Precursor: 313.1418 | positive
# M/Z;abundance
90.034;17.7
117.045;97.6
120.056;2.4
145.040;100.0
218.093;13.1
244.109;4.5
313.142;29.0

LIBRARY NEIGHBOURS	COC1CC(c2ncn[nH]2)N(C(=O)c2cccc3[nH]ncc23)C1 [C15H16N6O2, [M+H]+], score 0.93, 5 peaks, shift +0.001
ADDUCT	[M+H]+
FORMULA	C15H16N6O2
PRECURSOR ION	C15H17N6O2+
GROUPS	amide, methoxy, pyrrolidine, pyrimidine
SMILES	COC1CC(c2ncn[nH]2)N(C(=O)c2cc3cccn3cn2)C1
INSTRUMENT	Bruker timsTOF Pro 2
COLLISION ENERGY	20/40/60 eV combined
CCS	171.3
